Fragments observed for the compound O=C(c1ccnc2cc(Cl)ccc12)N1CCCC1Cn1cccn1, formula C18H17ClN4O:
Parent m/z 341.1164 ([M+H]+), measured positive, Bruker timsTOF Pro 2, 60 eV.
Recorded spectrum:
HIGH	162.011 [C9H5ClN+]
MID	126.034 [C9H4N+] / 127.042 [C9H5N+] / 135.000 / 190.006 [C10H5ClNO+]
LOW	99.023 / 154.041 / 168.069 [C11H8N2+]
CCS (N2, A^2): 182.0
